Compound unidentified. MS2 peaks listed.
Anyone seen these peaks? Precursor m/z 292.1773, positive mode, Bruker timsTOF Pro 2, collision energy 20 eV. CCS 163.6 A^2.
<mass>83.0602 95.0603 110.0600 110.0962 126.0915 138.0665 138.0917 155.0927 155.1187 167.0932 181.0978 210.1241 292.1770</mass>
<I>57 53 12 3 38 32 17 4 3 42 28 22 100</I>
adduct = [M+H]+
neutral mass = 291.1695
precursor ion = C14H22N5O2+
fragments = 167.0932 C7H11N4O+; 138.0665 C6H8N3O+; 126.0915 C7H12NO+; 95.0603 C5H7N2+; 83.0602 C4H7N2+
formula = C14H21N5O2
rdbe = 7
groups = urea, pyrazole
smiles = CCc1noc(CC)c1CNC(=O)NCc1cnn(C)c1
